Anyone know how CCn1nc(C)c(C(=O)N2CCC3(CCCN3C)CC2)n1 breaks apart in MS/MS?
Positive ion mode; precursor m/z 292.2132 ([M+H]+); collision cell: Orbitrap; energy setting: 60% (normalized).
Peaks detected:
138.0662/1.00 "C6H8N3O+" | 110.0348/0.16 "C4H4N3O+" |
95.0854/0.04 "C7H11+" | 91.0541/0.05 "C7H7+" |
79.0540/0.26 "C6H7+" | 70.0649/0.05 "C4H8N+" |
67.0540/0.05 "C5H7+" | 58.0650/0.04 "C3H8N+" |
44.0494/0.08 "C2H6N+" | 42.0337/0.04 "C2H4N+"
